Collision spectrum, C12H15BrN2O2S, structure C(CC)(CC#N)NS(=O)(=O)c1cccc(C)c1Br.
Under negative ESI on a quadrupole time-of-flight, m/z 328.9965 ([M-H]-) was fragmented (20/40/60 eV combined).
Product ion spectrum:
78.919 ... 40%
247.939 ... 30%
287.970 ... 100%
328.996 ... 56%
CCS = 160.2
